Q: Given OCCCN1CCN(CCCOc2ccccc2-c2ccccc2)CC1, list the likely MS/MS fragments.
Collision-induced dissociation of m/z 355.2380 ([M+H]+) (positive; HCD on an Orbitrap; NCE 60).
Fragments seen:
+++ (over 30%): m/z 70.0648 [C4H8N+], 84.0805 [C5H10N+], 91.0539 [C7H7+], 127.1227 [C7H15N2+]
++ (5 to 30%): m/z 44.0493 [C2H6N+], 56.0492 [C3H6N+], 98.0836 [C5H10N2+], 98.0961 [C6H12N+]
